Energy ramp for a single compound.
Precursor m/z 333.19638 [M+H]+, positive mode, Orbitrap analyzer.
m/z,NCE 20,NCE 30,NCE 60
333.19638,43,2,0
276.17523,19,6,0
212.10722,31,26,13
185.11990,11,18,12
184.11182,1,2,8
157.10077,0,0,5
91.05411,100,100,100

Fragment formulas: 212.10722 C14H14NO+, 185.11990 C13H15N+, 91.05411 C7H7+
Which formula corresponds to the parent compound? C22H24N2O
What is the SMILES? C(c1ccccc1)N(C)C(=O)c1cc(-c2ccc(C)c(C)c2)[nH]c1C
Annotated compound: N-benzyl-5-(3,4-dimethylphenyl)-N,2-dimethyl-1H-pyrrole-3-carboxamide
